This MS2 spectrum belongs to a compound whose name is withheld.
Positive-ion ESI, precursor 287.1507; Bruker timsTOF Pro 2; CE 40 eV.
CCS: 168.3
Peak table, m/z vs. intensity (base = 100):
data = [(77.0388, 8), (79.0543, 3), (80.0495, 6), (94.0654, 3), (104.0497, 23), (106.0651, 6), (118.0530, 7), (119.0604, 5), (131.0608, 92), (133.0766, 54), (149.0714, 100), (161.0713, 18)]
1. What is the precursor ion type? [M+H]+
2. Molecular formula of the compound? C15H18N4O2
3. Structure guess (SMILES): CC(C)(C)c1nc(Cn2c(C)cc(C)c(C#N)c2=O)no1
4. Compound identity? 1-[(5-tert-butyl-1,2,4-oxadiazol-3-yl)methyl]-4,6-dimethyl-2-oxo-1,2-dihydropyridine-3-carbonitrile
